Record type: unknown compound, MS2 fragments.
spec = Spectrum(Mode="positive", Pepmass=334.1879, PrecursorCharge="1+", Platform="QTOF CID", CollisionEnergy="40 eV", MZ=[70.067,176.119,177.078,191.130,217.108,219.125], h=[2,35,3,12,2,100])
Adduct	[M+H]+
Formula	C16H23N5O3
Smiles	Cc1cc(CNC(=O)N2CCC(C(=O)O)C2)nc(N2CCCC2)n1
